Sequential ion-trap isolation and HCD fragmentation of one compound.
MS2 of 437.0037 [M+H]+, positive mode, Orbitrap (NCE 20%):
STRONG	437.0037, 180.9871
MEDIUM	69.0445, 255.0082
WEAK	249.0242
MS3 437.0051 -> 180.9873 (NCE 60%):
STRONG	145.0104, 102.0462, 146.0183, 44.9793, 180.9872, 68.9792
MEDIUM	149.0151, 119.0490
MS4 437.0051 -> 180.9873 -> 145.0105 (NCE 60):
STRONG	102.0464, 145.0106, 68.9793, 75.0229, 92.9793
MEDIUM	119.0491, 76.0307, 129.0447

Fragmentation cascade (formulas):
C20H16Cl3N2OS+ -(C11H10Cl2N2O)-> C9H6ClS+ -(ClH)-> C9H5S+
1. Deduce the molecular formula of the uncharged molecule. C20H15Cl3N2OS
2. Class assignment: Organoheterocyclic compounds > Benzothiophenes > 1-benzothiophenes
3. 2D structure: Clc1ccc(C(Cn2ccnc2)OCc2csc3c(Cl)cccc23)c(Cl)c1
4. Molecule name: Sertaconazole
